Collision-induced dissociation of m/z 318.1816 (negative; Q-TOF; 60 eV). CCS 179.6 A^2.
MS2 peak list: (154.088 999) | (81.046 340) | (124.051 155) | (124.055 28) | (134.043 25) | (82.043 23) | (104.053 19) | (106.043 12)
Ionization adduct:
[M-H]-
Computed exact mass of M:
319.1896
State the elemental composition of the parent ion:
C17H24N3O3-
Product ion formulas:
154.088 C8H12NO2-, 124.051 C5H6N3O-, 81.046 C4H5N2-
Annotate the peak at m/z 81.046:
C4H5N2-
Which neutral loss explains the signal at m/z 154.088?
C9H12N2O
Which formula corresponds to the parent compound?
C17H25N3O3
Calc. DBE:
7
Functional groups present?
ester; amide; pyrrolidine; imidazole
Inferred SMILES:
Cc1nc(C(=O)N2CC3CCCC3(C(=O)OC(C)(C)C)C2)c[nH]1
Exam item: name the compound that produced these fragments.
tert-butyl (3aS,6aR)-2-(2-methyl-1H-imidazole-4-carbonyl)-octahydrocyclopenta[c]pyrrole-3a-carboxylate
